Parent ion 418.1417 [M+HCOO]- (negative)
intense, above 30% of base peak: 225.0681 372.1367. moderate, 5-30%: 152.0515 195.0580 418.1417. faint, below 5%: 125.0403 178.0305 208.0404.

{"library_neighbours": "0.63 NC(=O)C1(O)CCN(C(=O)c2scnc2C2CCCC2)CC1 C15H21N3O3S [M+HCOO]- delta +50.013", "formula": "C19H20FN3O4", "fragments": "372.1367 C19H19FN3O4-, 225.0681 C10H10FN2O3-, 152.0515 C8H7FNO-", "neutral_losses": "CH2O2 (formic acid from the adduct) to 372.1367", "smiles": "O=C(NCc1cc(F)cc2c1OCOC2)NC1CCOC1c1ccncc1", "name": "rac-1-[(6-fluoro-2,4-dihydro-1,3-benzodioxin-8-yl)methyl]-3-[(2R,3S)-2-(pyridin-4-yl)oxolan-3-yl]urea", "instrument": "Bruker timsTOF Pro 2", "collision_energy": "20/40/60 eV combined", "ccs": "196.9"}
